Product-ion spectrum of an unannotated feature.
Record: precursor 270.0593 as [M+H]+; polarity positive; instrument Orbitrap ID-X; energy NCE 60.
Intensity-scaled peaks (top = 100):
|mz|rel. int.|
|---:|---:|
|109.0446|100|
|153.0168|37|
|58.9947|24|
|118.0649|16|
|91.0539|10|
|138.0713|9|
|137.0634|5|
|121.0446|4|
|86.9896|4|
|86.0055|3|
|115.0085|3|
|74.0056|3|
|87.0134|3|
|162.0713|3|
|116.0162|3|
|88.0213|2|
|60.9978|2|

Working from [M+H]+: M = 270.0593 - 1.0073 = 269.0520 Da.
Against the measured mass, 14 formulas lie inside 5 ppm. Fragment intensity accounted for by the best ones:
C10H14F3NS2 +0.2 ppm, 70%
C12H12FNO3S -0.6 ppm, 100%
C7H13ClFN5OS +2.6 ppm, 75%
C9H13F2NO4S -4.9 ppm, 74%
Since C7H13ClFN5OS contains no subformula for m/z 153.0168, and C12H12FNO3S yields C8H6FS+, the latter is preferred.
The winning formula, C12H12FNO3S, shows a -0.6 ppm deviation and RDBE 7.
Main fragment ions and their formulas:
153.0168 C8H6FS+, loss of C4H7NO3
138.0713 C8H9FN+, loss of C4H4O3S
121.0446 C8H6F+, loss of C4H7NO3S
118.0649 C8H8N+, loss of C4H5FO3S
109.0446 C7H6F+, loss of C5H7NO3S; fluorobenzyl
91.0539 C7H7+, loss of C5H6FNO3S; benzyl/tropylium
86.9896 C3H3OS+, loss of C9H10FNO2
86.0055 C3H4NS+, loss of C9H9FO3
58.9947 C2H3S+, loss of C10H10FNO3
Result: 6-(4-fluorobenzyl)-5-oxothiomorpholine-3-carboxylic acid | C12H12FNO3S | O=C(O)C1CSC(Cc2ccc(F)cc2)C(=O)N1
